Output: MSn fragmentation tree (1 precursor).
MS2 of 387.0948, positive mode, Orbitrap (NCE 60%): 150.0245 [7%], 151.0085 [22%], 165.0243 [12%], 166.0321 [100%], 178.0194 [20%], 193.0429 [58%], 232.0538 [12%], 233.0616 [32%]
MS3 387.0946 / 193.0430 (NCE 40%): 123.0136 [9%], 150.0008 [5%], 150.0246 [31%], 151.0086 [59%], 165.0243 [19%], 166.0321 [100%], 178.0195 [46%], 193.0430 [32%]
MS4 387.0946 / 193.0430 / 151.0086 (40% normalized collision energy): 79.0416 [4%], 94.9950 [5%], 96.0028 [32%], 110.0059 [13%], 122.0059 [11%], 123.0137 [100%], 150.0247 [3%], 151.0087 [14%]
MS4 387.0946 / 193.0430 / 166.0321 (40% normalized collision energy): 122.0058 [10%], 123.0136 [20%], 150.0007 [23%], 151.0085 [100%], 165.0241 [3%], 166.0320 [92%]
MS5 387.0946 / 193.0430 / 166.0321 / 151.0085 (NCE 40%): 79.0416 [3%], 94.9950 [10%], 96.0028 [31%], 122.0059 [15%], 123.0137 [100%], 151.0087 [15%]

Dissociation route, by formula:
C18H19N4O2S2+, minus C9H10N2OS gives C9H9N2OS+, minus C2H4N gives C7H5NOS+
C18H19N4O2S2+, minus C9H10N2OS gives C9H9N2OS+, minus CHN gives C8H8NOS+, minus CH3 gives C7H5NOS+
PRECURSOR_TYPE: [M+H]+
Assigned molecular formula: C18H18N4O2S2
Structure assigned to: 7-methoxy-3-[2-(7-methoxy-2H-1,4-benzothiazin-3-yl)hydrazino]-2H-1,4-benzothiazine
SMILES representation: COc1ccc2c(c1)SCC(NNC1=Nc3ccc(OC)cc3SC1)=N2
